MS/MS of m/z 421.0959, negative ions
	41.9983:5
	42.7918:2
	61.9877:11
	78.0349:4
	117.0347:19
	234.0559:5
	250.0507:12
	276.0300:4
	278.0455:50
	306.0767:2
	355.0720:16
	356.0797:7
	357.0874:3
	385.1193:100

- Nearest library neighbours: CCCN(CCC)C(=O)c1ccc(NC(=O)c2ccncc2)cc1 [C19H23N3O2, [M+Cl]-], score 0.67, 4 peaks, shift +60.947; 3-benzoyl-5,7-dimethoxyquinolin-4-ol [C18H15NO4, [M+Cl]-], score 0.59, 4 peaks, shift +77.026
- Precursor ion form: [M+Cl]-
- Exact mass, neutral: 386.1267
- Formula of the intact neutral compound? C23H18N2O4
- Precursor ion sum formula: C23H18ClN2O4-
- Class-specific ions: 41.9983 = cyanate
- To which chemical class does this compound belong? Phenylpropanoids and polyketides > Flavonoids
- Structure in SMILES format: c1cc(NC(=O)c2ccncc2)cc2oc(-c3ccccc3OCC)cc(=O)c12
- Instrument: Orbitrap ID-X, MSn scans merged into one pseudo-MS2
- Energy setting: stepped or merged NCE 15/20/40/60
